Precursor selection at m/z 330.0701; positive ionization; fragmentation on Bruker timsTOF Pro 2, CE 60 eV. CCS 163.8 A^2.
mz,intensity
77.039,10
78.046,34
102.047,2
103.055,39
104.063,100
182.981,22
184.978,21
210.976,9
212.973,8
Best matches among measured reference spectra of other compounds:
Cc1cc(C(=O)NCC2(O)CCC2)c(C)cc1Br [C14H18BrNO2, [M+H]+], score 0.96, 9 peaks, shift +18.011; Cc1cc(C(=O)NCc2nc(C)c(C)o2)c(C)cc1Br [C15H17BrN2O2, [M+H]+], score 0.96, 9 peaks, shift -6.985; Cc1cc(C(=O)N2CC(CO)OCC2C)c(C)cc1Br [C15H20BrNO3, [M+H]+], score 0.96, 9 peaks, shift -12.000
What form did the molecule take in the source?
[M+H]+
Suggest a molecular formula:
C14H20BrNO3
Inferred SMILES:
COCC(O)CN(C)C(=O)c1cc(C)cc(C)c1Br
